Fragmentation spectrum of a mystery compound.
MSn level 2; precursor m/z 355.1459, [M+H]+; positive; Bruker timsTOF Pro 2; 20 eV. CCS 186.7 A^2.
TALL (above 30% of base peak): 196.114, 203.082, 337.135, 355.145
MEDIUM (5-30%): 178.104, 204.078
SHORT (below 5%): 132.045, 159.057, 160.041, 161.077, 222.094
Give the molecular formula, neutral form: C20H19FN2O3
Proposed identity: 2-(1,2-benzoxazol-3-yl)-1-[2-(4-fluoro-3-methylphenyl)morpholin-4-yl]ethan-1-one
Predicted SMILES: Cc1cc(C2CN(C(=O)Cc3noc4ccccc34)CCO2)ccc1F
